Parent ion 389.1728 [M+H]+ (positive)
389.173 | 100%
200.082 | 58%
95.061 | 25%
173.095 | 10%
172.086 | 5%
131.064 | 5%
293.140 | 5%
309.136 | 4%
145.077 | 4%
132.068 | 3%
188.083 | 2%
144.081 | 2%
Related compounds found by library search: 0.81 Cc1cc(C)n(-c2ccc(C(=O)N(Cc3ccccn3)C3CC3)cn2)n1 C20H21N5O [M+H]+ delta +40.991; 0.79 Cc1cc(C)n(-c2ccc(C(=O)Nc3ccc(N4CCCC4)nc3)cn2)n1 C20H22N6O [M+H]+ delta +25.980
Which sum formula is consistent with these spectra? C21H20N6O2
Product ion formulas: 309.136 C17H17N4O2+; 293.140 C17H17N4O+; 200.082 C11H10N3O+; 172.086 C10H10N3+; 95.061 C5H7N2+
What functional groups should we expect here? amide; benzene ring; pyridine; pyrazole
Can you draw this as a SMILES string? Cc1cc(C)n(-c2ccc(C(=O)Nc3ccc(Oc4cc(C)[nH]n4)cc3)cn2)n1
Instrument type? Bruker timsTOF Pro 2
Which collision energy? 20/40/60 eV combined
Collision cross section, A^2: 186.9
